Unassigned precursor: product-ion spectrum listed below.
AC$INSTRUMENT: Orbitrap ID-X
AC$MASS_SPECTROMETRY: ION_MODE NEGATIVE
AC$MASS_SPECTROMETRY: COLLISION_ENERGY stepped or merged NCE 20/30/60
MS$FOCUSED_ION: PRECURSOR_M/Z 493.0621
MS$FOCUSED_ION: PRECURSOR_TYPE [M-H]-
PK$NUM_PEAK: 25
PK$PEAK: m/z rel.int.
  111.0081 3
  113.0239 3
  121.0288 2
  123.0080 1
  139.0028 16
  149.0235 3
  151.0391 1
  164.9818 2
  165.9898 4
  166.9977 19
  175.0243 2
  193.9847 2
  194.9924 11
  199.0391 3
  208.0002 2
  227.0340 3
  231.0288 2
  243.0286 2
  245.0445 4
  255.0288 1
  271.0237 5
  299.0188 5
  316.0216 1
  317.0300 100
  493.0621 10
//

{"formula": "C21H18O14", "name": "Hibifolin", "smiles": "O=C(O)C1OC(Oc2c(O)cc(O)c3c(=O)c(O)c(-c4ccc(O)c(O)c4)oc23)C(O)C(O)C1O", "main_family": "Malvaceae"}
